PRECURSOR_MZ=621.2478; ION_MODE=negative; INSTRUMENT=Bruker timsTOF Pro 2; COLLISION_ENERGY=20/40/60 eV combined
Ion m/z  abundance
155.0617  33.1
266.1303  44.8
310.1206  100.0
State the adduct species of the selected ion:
[2M-H]-
Anyone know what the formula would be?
C17H17N3O3
SMILES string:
O=C(O)C1CCCN(C(=O)c2cnc(-c3ccccc3)nc2)C1
